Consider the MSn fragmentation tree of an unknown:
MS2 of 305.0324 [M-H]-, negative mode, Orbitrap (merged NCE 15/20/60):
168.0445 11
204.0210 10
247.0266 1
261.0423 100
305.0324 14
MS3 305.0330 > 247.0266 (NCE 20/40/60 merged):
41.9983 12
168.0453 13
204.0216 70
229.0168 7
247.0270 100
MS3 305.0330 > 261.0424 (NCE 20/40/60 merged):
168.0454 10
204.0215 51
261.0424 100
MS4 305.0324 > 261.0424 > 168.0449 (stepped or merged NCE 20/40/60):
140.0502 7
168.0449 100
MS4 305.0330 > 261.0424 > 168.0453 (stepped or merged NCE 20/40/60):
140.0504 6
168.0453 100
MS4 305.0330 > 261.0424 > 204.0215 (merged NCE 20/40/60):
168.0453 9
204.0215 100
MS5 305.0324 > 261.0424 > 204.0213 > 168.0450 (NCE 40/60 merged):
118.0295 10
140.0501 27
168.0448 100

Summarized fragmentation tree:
C14H10ClN2O4- -(C2H2O2)-> C12H8ClN2O2-
C14H10ClN2O4- -(CO2)-> C13H10ClN2O2- -(C2H4ClNO)-> C11H6NO-
C14H10ClN2O4- -(CO2)-> C13H10ClN2O2- -(C2H4ClNO)-> C11H6NO-
C14H10ClN2O4- -(CO2)-> C13H10ClN2O2- -(C2H3NO)-> C11H7ClNO- -(ClH)-> C11H6NO-
FORMULA	C14H11ClN2O4
SMILES	O=C(O)CNC(=O)c1ncc(-c2cccc(Cl)c2)cc1O
NAME	Vadadustat
